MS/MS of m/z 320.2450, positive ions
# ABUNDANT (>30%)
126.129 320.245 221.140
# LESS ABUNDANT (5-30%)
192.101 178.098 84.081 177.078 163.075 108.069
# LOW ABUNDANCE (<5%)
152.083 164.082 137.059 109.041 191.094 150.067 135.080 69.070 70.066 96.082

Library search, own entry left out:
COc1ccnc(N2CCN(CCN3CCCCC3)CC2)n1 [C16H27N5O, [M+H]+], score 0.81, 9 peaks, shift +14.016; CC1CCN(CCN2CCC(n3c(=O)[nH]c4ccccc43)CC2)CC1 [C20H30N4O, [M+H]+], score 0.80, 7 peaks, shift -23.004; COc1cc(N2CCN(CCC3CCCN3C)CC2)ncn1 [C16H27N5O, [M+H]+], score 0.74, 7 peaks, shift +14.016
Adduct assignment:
[M+H]+
Proposed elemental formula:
C17H29N5O
Write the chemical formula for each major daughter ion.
221.140 C11H17N4O+, 192.101 C9H12N4O+, 178.098 C9H12N3O+, 177.078 C8H9N4O+, 163.075 C8H9N3O+, 126.129 C8H16N+, 108.069 C6H8N2+, 84.081 C5H10N+
Determine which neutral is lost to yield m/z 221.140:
C6H13N
Any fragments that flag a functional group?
84.081 = tetrahydropyridinium (piperidine type)
Proposed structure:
COc1cncc(N2CCN(CCN3CCC(C)CC3)CC2)n1
Instrument:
Bruker timsTOF Pro 2
CE:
20/40/60 eV combined
Collision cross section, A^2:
180.0
